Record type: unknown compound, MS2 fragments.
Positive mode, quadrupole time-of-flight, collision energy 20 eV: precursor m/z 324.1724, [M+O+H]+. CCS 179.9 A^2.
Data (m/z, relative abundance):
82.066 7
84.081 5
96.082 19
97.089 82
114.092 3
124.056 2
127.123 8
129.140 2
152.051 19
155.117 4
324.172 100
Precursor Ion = C16H23FN3O3+
Fragments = 155.117 C8H15N2O+; 152.051 C8H7FNO+; 127.123 C7H15N2+; 97.089 C6H11N+; 96.082 C6H10N+; 84.081 C5H10N+; 82.066 C5H8N+
Formula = C16H22FN3O2
Groups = amide; tertiary amine; benzene ring; pyrrolidine; aryl fluoride
Smiles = Cc1cccc(NC(=O)C(=O)N(C)CC2CCN(C)C2)c1F
